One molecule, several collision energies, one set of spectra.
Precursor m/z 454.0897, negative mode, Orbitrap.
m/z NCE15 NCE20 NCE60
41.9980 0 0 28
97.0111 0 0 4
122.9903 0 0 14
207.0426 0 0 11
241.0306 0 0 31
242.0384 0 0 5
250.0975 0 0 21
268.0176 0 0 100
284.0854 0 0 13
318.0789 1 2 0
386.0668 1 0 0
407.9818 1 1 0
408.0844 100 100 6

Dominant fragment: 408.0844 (C21H18N3O2S2-) at low energy, 268.0176 (C13H6N3O2S-) at high energy.
- Adduct: [M+HCOO]-
- Dominant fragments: 408.0844 C21H18N3O2S2-, 284.0854 C15H14N3OS-, 268.0176 C13H6N3O2S-, 250.0975 C15H12N3O-, 41.9980 CNO-
- Proposed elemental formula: C21H19N3O2S2
- Structure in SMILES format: CC(C)N1C(=O)c2cccnc2Sc2cc(NC(=O)Cc3ccsc3)ccc21
